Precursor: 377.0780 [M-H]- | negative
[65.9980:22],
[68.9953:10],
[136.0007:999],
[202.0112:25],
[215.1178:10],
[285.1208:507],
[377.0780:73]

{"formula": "C15H17F3N2O4S", "precursor_ion": "C15H16F3N2O4S-", "rdbe": "7", "groups": "sulfonamide, furan, trifluoromethyl", "smiles": "O=S(=O)(NC1CCCCCC1)c1ccc(-c2cc(C(F)(F)F)on2)o1", "name": "N-CYCLOHEPTYL-5-[5-(TRIFLUOROMETHYL)-1,2-OXAZOL-3-YL]FURAN-2-SULFONAMIDE", "instrument": "Orbitrap ID-X", "collision_energy": "NCE 30"}
